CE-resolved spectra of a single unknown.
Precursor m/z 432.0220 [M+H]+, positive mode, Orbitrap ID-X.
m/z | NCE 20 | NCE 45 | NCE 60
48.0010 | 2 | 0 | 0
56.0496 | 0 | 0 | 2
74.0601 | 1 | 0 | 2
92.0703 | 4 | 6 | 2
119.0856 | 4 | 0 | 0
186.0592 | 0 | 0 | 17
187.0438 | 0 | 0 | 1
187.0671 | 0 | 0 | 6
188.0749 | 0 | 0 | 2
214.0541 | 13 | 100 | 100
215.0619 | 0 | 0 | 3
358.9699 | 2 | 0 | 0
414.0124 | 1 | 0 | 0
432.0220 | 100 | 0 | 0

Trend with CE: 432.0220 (C15H16FIN3O3+) dominant early, 214.0541 (C12H7FN2O+) dominant late.
FRAGMENTS	214.0541 C12H7FN2O+; 186.0592 C11H7FN2+
FORMULA	C15H15FIN3O3
SMILES	O=C(NCC(O)CO)c1ccncc1Nc1ccc(I)cc1F
NAME	Pimasertib
